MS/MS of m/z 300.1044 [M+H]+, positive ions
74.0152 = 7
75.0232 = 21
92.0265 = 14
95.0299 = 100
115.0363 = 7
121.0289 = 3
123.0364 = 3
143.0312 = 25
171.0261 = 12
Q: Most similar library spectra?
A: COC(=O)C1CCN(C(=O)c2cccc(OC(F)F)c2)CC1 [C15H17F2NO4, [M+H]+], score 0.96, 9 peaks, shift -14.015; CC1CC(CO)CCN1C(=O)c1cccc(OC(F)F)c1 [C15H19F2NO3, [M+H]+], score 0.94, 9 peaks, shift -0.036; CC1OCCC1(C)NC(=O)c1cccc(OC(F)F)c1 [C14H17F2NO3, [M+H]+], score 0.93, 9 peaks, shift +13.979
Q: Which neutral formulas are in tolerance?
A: C14H15F2NO4 (+0.7 ppm), C11H20Cl2FN3O (+1.3 ppm), C10H20ClFN3O2P (+1.9 ppm); 39 CHNOPSFCl formulas within 10 ppm
Q: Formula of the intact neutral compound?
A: C14H15F2NO4
Q: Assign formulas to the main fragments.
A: 171.0261 C8H5F2O2+, 143.0312 C7H5F2O+, 75.0232 C6H3+
Q: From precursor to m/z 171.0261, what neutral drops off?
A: C6H11NO2
Q: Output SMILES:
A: c1ccc(C(=O)N2CCC(C(=O)O)CC2)cc1OC(F)F
Q: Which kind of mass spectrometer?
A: Bruker timsTOF Pro 2
Q: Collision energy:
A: 60 eV
Q: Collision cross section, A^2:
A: 164.8
